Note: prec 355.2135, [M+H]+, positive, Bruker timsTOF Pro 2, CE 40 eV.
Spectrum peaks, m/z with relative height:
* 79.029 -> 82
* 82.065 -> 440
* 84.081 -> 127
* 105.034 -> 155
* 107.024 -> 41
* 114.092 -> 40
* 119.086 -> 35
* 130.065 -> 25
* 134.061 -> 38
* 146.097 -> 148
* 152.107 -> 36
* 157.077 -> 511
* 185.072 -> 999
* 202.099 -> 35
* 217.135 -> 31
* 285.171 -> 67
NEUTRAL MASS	354.2056
FRAGMENTS	185.072 C11H9N2O+; 157.077 C10H9N2+; 82.065 C5H8N+
FORMULA	C20H26N4O2
RDBE	10
GROUPS	amide; benzene ring; piperidine; pyrazole
NAME	N-[1-(2-methylpropanoyl)piperidin-4-yl]-4-[(1H-pyrazol-1-yl)methyl]benzamide
SMILES	CC(C)C(=O)N1CCC(NC(=O)c2ccc(Cn3cccn3)cc2)CC1
